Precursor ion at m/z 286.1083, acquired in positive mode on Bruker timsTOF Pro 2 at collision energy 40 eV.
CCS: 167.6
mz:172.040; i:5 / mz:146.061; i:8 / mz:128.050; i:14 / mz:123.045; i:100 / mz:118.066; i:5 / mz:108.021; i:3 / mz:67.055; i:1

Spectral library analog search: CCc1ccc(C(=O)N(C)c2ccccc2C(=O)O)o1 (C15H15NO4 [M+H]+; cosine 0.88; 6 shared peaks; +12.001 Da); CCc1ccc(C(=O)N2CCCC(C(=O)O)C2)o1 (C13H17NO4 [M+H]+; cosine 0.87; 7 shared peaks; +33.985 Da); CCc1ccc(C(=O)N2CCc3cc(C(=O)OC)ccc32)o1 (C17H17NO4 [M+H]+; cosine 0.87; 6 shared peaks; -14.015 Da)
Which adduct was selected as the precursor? [M+H]+
Neutral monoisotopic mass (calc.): 285.1001
Assigned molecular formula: C16H15NO4
Substructure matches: carboxylic acid, amide, benzene ring, furan
Which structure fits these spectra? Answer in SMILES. CCc1ccc(C(=O)N2CCc3cc(C(=O)O)ccc32)o1
